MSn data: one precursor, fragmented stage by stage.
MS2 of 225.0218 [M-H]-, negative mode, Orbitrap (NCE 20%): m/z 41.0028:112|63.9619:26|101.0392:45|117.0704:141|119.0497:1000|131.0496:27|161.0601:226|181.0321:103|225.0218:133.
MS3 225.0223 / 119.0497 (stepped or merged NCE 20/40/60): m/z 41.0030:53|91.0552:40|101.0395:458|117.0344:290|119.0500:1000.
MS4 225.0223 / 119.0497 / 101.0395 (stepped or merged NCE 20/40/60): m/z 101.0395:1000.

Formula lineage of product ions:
C10H9O4S-, minus C2H2O3S gives C8H7O-, minus H2O gives C8H5-
{"formula": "C10H10O4S", "smiles": "O=C(O)CC1CS(=O)(=O)c2ccccc21"}
